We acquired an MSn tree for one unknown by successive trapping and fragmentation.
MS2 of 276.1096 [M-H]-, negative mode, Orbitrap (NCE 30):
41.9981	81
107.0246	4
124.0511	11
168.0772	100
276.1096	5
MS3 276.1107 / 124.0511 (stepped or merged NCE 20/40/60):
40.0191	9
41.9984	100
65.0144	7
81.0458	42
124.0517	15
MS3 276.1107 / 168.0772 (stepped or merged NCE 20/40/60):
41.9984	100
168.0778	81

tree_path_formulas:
C12H14N5O3-, minus C7H8N2O2 gives C5H6N3O-
C12H14N5O3-, minus C5H4N2O gives C7H10N3O2-
{"formula": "C12H15N5O3", "smiles": "C1CN(C(=O)Cc2ccn[nH]2)CCC1c1n[nH]c(=O)o1"}
